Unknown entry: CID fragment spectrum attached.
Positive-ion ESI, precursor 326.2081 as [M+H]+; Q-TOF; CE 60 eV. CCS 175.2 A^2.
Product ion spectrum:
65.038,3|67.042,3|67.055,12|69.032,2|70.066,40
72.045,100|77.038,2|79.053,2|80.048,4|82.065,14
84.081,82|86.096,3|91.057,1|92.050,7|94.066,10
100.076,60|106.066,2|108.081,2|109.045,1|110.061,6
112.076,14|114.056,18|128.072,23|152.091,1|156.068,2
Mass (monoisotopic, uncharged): 325.2002
Peak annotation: 128.072 C6H10NO2+, 114.056 C5H8NO2+, 112.076 C6H10NO+, 100.076 C5H10NO+, 84.081 C5H10N+, 82.065 C5H8N+, 72.045 C3H6NO+, 70.066 C4H8N+
Fragment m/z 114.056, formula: C5H8NO2+
Which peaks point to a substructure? 84.081 = tetrahydropyridinium (piperidine type)
Elemental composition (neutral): C16H27N3O4
Degree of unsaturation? 5
Annotated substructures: carboxylic acid, amide, urea, piperidine
2D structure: CCN(CC)C(=O)N1CCCC(C(=O)N(CC(=O)O)C2CC2)C1
